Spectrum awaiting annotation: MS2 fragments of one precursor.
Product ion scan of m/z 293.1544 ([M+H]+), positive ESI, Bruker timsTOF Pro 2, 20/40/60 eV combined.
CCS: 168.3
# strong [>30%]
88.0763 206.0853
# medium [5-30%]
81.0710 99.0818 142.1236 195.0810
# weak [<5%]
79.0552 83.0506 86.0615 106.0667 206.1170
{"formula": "C12H24N2O4S", "smiles": "N(CCS(=O)(=O)N1CCOCC1)C(=O)CCC(C)C"}
